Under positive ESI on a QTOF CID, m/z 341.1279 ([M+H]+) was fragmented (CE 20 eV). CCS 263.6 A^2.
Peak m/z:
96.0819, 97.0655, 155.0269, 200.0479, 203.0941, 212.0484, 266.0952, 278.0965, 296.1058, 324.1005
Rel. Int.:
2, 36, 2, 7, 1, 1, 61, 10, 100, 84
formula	C16H21ClN2O4
smiles	O=C(COc1ccc(Cl)cc1C)NCC1(C(N)=O)CCOCC1
